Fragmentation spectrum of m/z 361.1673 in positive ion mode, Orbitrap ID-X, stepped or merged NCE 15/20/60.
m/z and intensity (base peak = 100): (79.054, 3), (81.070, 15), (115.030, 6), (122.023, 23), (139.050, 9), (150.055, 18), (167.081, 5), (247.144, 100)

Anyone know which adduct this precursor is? [M+H]+
Identify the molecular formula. C18H21FN4O3
Annotated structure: CCOc1ccc(C(=O)NC2CCC(Oc3ncc(F)cn3)CC2)cn1
